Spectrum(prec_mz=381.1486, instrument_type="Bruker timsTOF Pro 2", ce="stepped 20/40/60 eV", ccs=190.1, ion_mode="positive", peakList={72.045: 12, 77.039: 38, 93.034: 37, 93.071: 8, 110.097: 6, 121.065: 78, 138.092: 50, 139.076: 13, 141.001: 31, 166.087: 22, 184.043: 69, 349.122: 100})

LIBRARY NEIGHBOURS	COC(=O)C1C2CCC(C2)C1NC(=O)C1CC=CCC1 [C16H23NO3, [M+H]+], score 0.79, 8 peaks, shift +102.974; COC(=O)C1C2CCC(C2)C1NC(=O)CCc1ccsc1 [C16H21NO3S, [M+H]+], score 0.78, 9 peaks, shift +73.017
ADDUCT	[M+H]+
CANDIDATE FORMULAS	C26H20O3 (+0.2 ppm), C18H24N2O5S (+1.9 ppm), C20H26Cl2N2O (-2.4 ppm), C11H27ClFN4O5P (+5.7 ppm); 117 CHNOPSFCl formulas within 10 ppm
FORMULA	C18H24N2O5S
DIAGNOSTIC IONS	77.039 = phenyl
GROUPS	ester, amide, methoxy, sulfonamide, benzene ring
NAME	methyl (1RS,2SR,3RS,4SR)-3-[(2S)-2-benzenesulfonamidopropanamido]bicyclo[2.2.1]heptane-2-carboxylate
SMILES	COC(=O)C1C2CCC(C2)C1NC(=O)C(C)NS(=O)(=O)c1ccccc1
